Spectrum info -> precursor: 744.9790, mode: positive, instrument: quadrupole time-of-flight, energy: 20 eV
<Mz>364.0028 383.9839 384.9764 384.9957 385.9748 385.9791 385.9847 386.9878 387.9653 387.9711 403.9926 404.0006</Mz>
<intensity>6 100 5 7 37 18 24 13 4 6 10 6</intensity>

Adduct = [2M+Na]+
Neutral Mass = 360.9942
Formula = C14H13Cl2NO4S
